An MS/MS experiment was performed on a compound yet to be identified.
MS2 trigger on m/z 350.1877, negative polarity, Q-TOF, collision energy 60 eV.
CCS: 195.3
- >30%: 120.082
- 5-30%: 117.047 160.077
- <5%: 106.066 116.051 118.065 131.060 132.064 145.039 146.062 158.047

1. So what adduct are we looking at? [M-H]-
2. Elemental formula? C21H25N3O2
3. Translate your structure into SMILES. CC(=O)N1CCCN(CC(=O)Nc2ccc(C)c(C)c2)c2ccccc21
